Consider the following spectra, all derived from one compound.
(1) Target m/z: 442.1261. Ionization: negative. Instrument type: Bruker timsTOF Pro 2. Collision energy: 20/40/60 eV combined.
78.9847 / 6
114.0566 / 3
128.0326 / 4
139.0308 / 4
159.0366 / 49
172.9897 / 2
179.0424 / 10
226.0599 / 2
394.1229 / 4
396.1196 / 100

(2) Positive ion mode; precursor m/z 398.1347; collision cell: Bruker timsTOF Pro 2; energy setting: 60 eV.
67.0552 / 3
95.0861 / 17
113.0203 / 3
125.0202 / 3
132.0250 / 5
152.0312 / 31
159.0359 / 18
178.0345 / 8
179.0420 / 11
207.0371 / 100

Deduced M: 397.1279 from 442.1261 as [M+HCOO]-, 397.1274 from 398.1347 as [M+H]+.
{"formula": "C18H21F2N3O3S", "fragments": "from the [M+HCOO]- precursor, 396.1196 C18H20F2N3O3S-; 179.0424 C9H5F2N2-; 159.0366 C9H4FN2-", "smiles": "CS(=O)(=O)CC1CCC(NC(=O)c2ccn(-c3ccc(F)cc3F)n2)CC1", "name": "1-(2,4-difluorophenyl)-N-[4-(methanesulfonylmethyl)cyclohexyl]-1H-pyrazole-3-carboxamide"}
